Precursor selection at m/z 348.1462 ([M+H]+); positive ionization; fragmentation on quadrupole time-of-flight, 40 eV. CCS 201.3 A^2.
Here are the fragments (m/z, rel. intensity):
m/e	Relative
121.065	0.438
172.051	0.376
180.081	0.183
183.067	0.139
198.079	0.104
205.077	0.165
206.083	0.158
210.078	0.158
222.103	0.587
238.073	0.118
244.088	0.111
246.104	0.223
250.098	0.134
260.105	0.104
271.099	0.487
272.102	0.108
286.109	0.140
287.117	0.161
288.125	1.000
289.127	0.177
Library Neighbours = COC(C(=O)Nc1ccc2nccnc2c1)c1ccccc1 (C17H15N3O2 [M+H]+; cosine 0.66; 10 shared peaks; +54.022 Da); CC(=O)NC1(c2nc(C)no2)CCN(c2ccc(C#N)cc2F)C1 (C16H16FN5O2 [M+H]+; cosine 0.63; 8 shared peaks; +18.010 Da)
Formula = C19H17N5O2
Fragments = 288.125 C17H14N5+; 271.099 C17H11N4+; 210.078 C11H8N5+; 180.081 C13H10N+; 121.065 C8H9O+
Smiles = COC(C(=O)Nc1ccc(-n2cc(C#N)c(N)n2)cc1)c1ccccc1
Name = (2R)-N-[4-(3-amino-4-cyano-1H-pyrazol-1-yl)phenyl]-2-methoxy-2-phenylacetamide
